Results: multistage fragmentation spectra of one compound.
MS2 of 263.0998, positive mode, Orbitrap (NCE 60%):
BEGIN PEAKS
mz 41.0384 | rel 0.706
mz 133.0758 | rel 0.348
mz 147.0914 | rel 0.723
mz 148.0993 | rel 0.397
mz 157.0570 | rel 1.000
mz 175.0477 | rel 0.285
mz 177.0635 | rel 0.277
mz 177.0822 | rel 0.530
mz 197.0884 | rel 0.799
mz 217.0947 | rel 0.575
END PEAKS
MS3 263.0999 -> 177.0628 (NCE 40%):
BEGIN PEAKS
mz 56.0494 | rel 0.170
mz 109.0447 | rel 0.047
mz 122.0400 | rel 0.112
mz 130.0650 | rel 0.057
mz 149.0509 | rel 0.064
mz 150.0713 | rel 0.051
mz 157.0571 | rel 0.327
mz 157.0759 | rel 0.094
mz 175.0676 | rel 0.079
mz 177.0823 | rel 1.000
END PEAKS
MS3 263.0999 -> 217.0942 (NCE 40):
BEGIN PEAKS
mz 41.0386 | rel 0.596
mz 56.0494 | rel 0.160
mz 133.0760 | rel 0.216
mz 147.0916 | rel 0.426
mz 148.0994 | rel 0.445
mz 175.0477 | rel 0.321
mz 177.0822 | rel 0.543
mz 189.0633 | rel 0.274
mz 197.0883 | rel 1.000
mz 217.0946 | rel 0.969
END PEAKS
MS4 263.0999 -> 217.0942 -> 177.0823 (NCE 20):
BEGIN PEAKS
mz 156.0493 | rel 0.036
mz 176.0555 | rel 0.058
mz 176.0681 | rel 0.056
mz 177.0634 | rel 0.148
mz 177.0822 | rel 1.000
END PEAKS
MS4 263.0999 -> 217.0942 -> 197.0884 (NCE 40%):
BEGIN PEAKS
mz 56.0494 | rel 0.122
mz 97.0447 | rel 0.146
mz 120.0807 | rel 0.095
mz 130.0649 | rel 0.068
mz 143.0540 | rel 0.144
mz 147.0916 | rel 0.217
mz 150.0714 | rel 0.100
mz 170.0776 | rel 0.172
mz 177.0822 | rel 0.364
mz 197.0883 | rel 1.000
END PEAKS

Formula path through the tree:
C11H14F3N2O2+ -(C4H6O2)-> C7H8F3N2+
C11H14F3N2O2+ -(CH2O2)-> C10H12F3N2+ -(F2H2)-> C10H10FN2+
C11H14F3N2O2+ -(CH2O2)-> C10H12F3N2+ -(FH)-> C10H11F2N2+
ADDUCT: [M+H]+
FORMULA: C11H13F3N2O2
SMILES: CCC(C(=O)O)n1nc(C(F)(F)F)c2c1CCC2
